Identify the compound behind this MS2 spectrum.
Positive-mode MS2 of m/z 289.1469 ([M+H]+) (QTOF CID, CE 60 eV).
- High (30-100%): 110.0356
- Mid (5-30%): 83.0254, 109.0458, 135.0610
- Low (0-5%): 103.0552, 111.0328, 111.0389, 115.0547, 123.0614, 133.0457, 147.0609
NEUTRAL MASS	288.1386
DIAGNOSTIC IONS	109.0458 = fluorobenzyl
FORMULA	C15H17FN4O
RDBE	9
GROUPS	amide; benzene ring; piperidine; aryl fluoride
SMILES	Fc1ccccc1C1CCN(C(=O)c2ncn(C)n2)CC1
